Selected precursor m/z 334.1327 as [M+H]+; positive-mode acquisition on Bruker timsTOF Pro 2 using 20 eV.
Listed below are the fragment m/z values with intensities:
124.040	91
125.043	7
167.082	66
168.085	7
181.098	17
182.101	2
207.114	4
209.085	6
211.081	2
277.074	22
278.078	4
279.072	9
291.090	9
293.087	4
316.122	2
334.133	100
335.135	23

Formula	C17H20ClN3O2
Smiles	Cc1nc(C(=O)N2CCN(c3cccc(Cl)c3)CC2C)c(C)o1
